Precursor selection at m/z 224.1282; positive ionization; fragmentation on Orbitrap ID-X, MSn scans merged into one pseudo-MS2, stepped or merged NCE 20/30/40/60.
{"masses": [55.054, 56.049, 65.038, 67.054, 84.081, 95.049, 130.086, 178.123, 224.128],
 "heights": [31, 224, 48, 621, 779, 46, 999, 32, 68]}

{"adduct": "[M+H]+", "candidate_formulas": "C12H17NO3 (+0.4 ppm), C10H19F2NS (+1.3 ppm), C9H18FNO4 (-4.8 ppm); 5 CHNOPSFCl formulas within 5 ppm", "formula": "C12H17NO3", "fragments": "130.086 C6H12NO2+; 84.081 C5H10N+; 67.054 C5H7+", "smiles": "O=C(O)C1CCCCN1C(=O)C1CC=CC1"}
